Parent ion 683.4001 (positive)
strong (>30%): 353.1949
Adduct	[2M+Na]+
Formula	C18H26N4O2
Fragments	353.1949 C18H26N4NaO2+
Instrument	Bruker timsTOF Pro 2
Collision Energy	20 eV
Ccs	263.6
